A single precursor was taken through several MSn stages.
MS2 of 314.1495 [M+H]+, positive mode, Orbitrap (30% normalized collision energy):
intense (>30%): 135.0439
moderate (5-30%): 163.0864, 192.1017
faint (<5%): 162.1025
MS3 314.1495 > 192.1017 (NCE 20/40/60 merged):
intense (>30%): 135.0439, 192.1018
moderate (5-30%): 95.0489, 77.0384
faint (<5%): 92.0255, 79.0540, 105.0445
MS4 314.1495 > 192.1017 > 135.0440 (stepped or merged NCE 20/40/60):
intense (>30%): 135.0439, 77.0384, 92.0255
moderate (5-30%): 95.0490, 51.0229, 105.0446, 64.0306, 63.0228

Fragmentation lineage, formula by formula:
C17H20N3O3+ -(C6H6N2O)-> C11H14NO2+ -(C3H7N)-> C8H7O2+
1. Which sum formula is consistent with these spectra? C17H19N3O3
2. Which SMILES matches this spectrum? COc1ccccc1C(=O)NCCCNC(=O)c1ccccn1
